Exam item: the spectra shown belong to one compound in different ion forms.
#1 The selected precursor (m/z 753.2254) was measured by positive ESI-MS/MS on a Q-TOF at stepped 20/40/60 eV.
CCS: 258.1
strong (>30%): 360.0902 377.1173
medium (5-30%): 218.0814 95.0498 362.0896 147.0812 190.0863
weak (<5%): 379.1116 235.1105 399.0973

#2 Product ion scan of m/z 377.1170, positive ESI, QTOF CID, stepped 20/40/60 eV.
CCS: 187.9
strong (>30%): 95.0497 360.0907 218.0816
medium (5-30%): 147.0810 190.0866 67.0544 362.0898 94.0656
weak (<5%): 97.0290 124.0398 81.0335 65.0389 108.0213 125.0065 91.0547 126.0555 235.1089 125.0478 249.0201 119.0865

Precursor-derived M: 376.1091 from 753.2254 as [2M+H]+; 376.1097 from 377.1170 as [M+H]+.
Question: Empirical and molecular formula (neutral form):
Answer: C18H20N2O5S
Question: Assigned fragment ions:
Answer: from the [M+H]+ precursor, 360.0907 C18H18NO5S+, 218.0816 C12H12NO3+, 190.0866 C11H12NO2+, 95.0497 C6H7O+, 67.0544 C5H7+
Question: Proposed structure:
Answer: NC(=O)C1CCCC1NC(=O)c1ccc(CS(=O)(=O)c2ccccc2)o1
